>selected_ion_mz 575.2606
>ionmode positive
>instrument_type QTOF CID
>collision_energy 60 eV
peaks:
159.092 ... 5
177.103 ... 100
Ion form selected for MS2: [2M+H]+. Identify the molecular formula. C15H17N3O3. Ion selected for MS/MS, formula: C30H35N6O6+. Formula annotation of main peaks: 177.103 C10H13N2O+, 159.092 C10H11N2+. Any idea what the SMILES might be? O=C1CCC(C(=O)Nc2ccccc2N2CCCC2=O)N1. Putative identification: 5-oxo-N-[2-(2-oxopyrrolidin-1-yl)phenyl]pyrrolidine-2-carboxamide.
